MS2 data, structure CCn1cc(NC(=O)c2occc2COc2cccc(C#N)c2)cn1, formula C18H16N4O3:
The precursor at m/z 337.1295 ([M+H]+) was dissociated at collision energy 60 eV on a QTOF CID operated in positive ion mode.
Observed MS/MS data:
s over 30% | 109.0290 [C6H5O2+] 122.0356 [C5H4N3O+]
m 5 to 30% | 118.0309 [C7H4NO+] 134.0242 135.0318 136.0399 138.0669 [C6H8N3O+] 163.0508
Ion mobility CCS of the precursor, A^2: 176.2
